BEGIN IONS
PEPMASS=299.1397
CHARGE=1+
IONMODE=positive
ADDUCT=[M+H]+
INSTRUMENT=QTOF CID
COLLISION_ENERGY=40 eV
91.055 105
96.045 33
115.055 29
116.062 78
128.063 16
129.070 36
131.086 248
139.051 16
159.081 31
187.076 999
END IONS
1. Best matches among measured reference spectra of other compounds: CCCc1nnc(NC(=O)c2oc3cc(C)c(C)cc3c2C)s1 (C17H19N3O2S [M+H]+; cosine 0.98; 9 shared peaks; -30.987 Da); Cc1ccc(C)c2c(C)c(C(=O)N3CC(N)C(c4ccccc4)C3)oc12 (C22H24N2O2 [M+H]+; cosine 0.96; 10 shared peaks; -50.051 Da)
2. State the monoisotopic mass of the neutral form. 298.1317
3. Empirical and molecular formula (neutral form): C17H18N2O3
4. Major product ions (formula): 187.076 C12H11O2+, 159.081 C11H11O+, 131.086 C10H11+, 129.070 C10H9+, 116.062 C9H8+, 96.045 C5H6NO+
5. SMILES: Cc1ccc(C)c2c(C)c(C(=O)NCCc3ccon3)oc12
